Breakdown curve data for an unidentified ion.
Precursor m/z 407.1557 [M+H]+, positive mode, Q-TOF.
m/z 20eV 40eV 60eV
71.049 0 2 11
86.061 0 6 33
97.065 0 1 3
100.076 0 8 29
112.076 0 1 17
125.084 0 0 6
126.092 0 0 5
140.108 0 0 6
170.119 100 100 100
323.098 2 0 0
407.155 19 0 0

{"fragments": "170.119 C9H16NO2+; 112.076 C6H10NO+; 100.076 C5H10NO+; 86.061 C4H8NO+; 71.049 C4H7O+", "formula": "C19H23FN4O3S", "smiles": "O=C(NCc1ccc(F)cc1)c1nnc(CN2CCOC3(CCCOC3)C2)s1", "name": "5-({1,8-dioxa-4-azaspiro[5.5]undecan-4-yl}methyl)-N-[(4-fluorophenyl)methyl]-1,3,4-thiadiazole-2-carboxamide"}
